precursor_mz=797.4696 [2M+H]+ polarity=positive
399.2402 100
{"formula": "C22H30N4O3", "instrument": "Bruker timsTOF Pro 2", "collision_energy": "20 eV", "ccs": "279.0"}
